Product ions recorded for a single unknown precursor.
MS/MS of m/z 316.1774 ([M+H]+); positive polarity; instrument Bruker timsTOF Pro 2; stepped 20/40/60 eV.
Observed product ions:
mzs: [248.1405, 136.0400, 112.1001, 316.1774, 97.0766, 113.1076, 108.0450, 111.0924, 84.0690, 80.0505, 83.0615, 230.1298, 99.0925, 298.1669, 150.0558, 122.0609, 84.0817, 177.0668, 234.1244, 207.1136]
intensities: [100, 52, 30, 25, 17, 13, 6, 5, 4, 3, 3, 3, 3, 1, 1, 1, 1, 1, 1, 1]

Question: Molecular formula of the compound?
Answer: C16H21N5O2
Question: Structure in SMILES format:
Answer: Cc1ccc(C(=O)N2CCN(CC)C(c3ncc[nH]3)C2)c(=O)[nH]1
